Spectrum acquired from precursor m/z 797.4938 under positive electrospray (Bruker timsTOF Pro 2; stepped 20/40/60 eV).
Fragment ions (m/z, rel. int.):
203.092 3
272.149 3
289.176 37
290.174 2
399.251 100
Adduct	[2M+H]+
Neutral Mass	398.2430
Formula	C21H30N6O2
Smiles	Cc1nn(C)c(C)c1-c1cc(C(=O)NC2CCN(C(=O)C3CCCCC3)C2)[nH]n1
